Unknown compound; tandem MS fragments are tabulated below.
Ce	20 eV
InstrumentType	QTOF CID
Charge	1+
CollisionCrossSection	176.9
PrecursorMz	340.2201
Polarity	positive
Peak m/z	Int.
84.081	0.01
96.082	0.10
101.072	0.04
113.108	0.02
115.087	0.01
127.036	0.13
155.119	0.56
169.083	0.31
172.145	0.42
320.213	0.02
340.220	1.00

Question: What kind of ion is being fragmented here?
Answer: [M+H]+
Question: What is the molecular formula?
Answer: C18H27F2N3O
Question: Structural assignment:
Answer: CNC(=O)CN1CCC(NC(c2ccc(F)c(F)c2)C(C)C)CC1
